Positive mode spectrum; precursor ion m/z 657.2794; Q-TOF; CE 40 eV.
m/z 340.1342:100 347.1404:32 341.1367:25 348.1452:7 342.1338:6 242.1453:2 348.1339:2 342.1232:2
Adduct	[2M+Na]+
Formula	C18H23NO2S
Fragments	340.1342 C18H23NNaO2S+
